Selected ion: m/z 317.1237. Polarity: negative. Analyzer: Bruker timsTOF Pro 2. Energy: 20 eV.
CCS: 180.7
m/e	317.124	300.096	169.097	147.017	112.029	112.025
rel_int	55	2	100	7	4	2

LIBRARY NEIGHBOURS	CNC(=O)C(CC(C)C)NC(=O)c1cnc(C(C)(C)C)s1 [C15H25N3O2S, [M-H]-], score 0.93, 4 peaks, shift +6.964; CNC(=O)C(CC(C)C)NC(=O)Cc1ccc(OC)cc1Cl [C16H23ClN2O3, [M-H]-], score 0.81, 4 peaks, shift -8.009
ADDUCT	[M-H]-
FORMULA	C13H17F3N4O2
SMILES	CNC(=O)C(CC(C)C)NC(=O)c1cnc(C(F)(F)F)nc1
